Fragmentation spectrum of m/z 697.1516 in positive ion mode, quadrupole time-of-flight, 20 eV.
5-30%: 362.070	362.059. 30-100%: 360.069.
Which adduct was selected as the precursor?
[2M+Na]+
neutral_monoisotopic_mass:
337.0805
Assigned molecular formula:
C13H15ClF3N3O2
